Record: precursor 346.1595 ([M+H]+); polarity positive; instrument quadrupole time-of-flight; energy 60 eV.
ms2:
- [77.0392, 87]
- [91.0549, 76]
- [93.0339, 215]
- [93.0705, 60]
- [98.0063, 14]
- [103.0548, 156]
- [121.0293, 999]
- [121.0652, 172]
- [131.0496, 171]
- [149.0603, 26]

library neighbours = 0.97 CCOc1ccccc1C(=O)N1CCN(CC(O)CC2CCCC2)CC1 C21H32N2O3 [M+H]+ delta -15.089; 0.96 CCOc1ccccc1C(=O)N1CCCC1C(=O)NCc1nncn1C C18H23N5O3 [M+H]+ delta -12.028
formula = C18H23N3O2S
groups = amide, tertiary amine, benzene ring, thiazole
smiles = N1(Cc2cscn2)CCCN(C(=O)c2ccccc2OCC)CC1
